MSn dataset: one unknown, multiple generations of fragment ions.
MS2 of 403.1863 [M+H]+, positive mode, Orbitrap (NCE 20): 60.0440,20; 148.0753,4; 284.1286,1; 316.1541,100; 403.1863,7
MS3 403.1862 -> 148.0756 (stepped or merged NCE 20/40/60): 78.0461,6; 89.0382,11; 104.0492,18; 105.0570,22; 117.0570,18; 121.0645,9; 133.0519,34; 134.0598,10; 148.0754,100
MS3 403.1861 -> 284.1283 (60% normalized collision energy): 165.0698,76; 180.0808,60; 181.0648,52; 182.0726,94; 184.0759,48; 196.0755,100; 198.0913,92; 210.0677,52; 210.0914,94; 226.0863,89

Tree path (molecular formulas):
C21H27N2O6+ -(C12H17NO5)-> C9H10NO+
C21H27N2O6+ -(C4H9NO3)-> C17H18NO3+
Formula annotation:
C21H26N2O6
Name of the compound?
Ombrabulin
Q: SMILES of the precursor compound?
COc1ccc(C=Cc2cc(OC)c(OC)c(OC)c2)cc1NC(=O)C(N)CO
